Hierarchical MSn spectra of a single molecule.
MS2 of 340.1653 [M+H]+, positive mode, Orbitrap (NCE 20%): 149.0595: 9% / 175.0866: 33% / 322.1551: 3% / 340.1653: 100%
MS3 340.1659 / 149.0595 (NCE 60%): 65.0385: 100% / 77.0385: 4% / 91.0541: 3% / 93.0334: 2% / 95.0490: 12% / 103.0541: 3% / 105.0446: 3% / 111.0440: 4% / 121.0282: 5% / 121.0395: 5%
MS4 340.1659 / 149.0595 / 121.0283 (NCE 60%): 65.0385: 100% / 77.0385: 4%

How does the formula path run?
C19H22N3O3+, minus C10H13N3O gives C9H9O2+, minus C2H4 gives C7H5O2+
1. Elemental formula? C19H21N3O3
2. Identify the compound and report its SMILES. CCOc1ccccc1C(=O)NCCc1nc(-c2ccco2)cn1C
